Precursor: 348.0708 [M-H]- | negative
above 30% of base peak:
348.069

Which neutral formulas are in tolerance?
C17H16FNO4S (-0.9 ppm), C18H9F2N5O (+1.6 ppm), C15H10F3N5O2 (-1.7 ppm), C12H16F5NO3S (+2.8 ppm); 52 CHNOPSFCl formulas within 5 ppm
What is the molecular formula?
C17H16FNO4S
State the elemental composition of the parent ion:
C17H15FNO4S-
Instrument:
Orbitrap ID-X
Energy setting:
20% (normalized)
